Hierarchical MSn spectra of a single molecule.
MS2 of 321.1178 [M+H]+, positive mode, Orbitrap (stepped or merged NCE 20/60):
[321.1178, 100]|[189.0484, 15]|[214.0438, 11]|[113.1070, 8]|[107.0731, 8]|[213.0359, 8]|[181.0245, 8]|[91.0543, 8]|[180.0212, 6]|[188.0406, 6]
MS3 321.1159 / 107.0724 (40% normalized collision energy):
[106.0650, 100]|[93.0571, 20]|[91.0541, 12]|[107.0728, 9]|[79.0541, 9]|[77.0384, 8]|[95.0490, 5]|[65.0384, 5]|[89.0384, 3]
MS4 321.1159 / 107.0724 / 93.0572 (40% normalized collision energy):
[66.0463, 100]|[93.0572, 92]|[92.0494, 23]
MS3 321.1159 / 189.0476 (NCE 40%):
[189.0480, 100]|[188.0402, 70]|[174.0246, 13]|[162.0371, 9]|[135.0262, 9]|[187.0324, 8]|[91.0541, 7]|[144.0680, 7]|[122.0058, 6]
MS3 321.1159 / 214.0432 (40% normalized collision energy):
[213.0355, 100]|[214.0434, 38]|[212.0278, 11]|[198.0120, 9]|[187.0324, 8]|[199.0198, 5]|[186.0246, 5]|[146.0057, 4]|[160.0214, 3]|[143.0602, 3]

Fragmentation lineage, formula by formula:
C18H17N4S+, minus C11H8N3S gives C7H9N+, minus CH2 gives C6H7N+
C18H17N4S+, minus C7H9N gives C11H8N3S+
Formula	C18H16N4S
Smiles	Cc1cccc(Nc2ncnc3c2sc2c(C)cc(C)nc23)c1
